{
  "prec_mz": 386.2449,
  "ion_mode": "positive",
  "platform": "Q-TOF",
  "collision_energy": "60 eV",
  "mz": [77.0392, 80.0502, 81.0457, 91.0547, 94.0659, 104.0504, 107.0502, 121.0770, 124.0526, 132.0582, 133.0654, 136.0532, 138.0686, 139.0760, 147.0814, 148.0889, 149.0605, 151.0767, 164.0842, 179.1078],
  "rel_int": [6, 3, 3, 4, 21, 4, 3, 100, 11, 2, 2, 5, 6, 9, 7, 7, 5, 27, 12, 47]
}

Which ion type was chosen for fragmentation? [M+H]+. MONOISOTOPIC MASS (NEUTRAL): 385.2365. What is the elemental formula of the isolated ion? C22H32N3O3+. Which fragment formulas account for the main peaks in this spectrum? 179.1078 C11H15O2+, 147.0814 C10H11O+, 139.0760 C8H11O2+, 121.0770 C7H9N2+, 94.0659 C6H8N+. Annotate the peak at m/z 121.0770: C7H9N2+. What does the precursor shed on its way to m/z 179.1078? C11H17N3O. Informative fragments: 77.0392 = phenyl. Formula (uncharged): C22H31N3O3. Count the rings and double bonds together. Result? 9. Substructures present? amide; methoxy; benzene ring; pyrazole. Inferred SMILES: COc1ccc(C(C)(C)C(=O)NC2CCCc3cnn(C(C)C)c32)cc1OC.
